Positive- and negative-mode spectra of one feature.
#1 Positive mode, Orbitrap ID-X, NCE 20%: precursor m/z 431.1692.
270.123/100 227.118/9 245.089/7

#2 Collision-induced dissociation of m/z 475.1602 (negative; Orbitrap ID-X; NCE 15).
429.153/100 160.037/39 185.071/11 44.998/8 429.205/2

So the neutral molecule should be 430.1619 from 431.1692 as [M+H]+; 430.1620 from 475.1602 as [M+HCOO]-.
FORMULA	C22H21F3N4O2
FRAGMENTS	from the [M+H]+ precursor, 270.123 C15H16N3O2+; 245.089 C11H12F3N2O+; 227.118 C14H15N2O+
SMILES	Cc1ccc(-c2ccc(=O)n(CCCNC(=O)Nc3cccc(C(F)(F)F)c3)n2)cc1
